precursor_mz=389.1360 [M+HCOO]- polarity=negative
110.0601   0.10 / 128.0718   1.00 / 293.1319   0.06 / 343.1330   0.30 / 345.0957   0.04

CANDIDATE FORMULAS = C16H22F2N2O2S (+2.3 ppm), C11H20F4N6S (-8.2 ppm), C14H16N8O3 (+9.5 ppm); 70 CHNOPSFCl formulas within 10 ppm
FORMULA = C16H22F2N2O2S
GROUPS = amide, secondary amine, thioether, benzene ring
SMILES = CC(NCC1(C(N)=O)CCOCC1)c1ccc(SC(F)F)cc1
INSTRUMENT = Bruker timsTOF Pro 2
COLLISION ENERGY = 20/40/60 eV combined
CCS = 189.8
